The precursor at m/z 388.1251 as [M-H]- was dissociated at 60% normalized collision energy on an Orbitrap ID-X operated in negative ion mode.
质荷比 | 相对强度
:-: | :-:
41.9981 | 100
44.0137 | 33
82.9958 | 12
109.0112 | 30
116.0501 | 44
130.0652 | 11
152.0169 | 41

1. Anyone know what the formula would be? C18H20FN5O2S
2. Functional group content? alcohol, urea, benzene ring, thiophene, aryl fluoride
3. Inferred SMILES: n1nn(Cc2ccccc2F)c(C)c1NC(=O)NC(CCO)c1cccs1
